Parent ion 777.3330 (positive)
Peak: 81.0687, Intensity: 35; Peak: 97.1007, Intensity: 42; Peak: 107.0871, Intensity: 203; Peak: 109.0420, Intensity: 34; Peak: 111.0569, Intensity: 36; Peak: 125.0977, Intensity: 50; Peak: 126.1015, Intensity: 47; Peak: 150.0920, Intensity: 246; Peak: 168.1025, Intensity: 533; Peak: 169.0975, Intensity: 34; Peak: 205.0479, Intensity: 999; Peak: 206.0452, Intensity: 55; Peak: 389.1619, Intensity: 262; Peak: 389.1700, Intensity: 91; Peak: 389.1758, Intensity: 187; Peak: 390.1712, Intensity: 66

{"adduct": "[2M+H]+", "formula": "C18H23F3N2O4", "precursor_ion": "C36H47F6N4O8+", "groups": "alcohol, methoxy, urea, benzene ring, piperidine, trifluoromethyl", "smiles": "COc1cccc(OC(F)(F)F)c1CNC(=O)N1CC2CCC1C(CO)C2", "instrument": "Bruker timsTOF Pro 2", "collision_energy": "60 eV", "ccs": "260.8"}
